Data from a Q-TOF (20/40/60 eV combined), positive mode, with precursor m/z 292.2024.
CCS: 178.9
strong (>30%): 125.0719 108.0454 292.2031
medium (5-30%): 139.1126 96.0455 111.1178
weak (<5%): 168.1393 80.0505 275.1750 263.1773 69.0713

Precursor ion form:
[M+H]+
MolecularFormula:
C16H25N3O2
Assign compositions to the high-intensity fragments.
139.1126 C9H15O+, 125.0719 C6H9N2O+, 108.0454 C6H6NO+
What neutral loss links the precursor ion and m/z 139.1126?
C7H11N3O
Structure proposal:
NCC(C(=O)NCc1cncc(O)c1)C1CCCCCC1
